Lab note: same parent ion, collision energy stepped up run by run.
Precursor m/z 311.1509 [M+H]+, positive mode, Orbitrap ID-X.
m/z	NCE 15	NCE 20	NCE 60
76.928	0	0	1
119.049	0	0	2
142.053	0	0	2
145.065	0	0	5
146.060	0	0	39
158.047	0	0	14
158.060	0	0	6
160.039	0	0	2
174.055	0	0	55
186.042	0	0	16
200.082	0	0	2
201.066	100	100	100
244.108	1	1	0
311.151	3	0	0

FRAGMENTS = 201.066 C11H9N2O2+, 186.042 C10H6N2O2+, 158.047 C9H6N2O+
FORMULA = C17H18N4O2
SMILES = COc1ccc(-c2[nH]ncc2C(=O)NCCn2cccc2)cc1
